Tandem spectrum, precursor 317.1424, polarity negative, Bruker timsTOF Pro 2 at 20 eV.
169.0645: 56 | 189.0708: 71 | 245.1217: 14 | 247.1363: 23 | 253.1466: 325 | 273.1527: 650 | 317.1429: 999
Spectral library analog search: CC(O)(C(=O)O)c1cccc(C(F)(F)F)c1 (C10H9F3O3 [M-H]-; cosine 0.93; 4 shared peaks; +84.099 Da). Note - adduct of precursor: [M-H]-. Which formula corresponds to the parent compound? C16H19FN4O2. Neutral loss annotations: CO2 (carbon dioxide) to 273.1527. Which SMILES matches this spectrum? CCC(C(=O)O)N1CCn2c(Cc3ccccc3F)nnc2C1.
